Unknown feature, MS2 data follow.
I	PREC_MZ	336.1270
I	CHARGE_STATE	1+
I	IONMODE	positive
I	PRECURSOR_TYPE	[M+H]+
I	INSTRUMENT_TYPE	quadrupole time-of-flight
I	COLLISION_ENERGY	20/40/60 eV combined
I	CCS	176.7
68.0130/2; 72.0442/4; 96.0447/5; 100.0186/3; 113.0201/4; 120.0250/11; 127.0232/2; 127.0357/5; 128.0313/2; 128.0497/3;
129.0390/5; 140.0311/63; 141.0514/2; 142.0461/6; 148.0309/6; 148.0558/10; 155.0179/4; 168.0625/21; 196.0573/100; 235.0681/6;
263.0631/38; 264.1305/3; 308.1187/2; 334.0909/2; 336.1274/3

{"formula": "C15H15F2N5O2", "smiles": "O=C(c1cn(C2CCN(c3c(F)cccc3F)C2=O)nn1)N(C)C"}
